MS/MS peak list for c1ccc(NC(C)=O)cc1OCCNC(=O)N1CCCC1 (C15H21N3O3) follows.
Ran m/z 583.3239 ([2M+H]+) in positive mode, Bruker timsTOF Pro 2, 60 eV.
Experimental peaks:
- +++ (>30%): 141.103
- ++ (5-30%): 72.080; 98.059; 134.059; 179.082
- + (<5%): 136.042; 152.070; 221.093
CCS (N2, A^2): 222.4
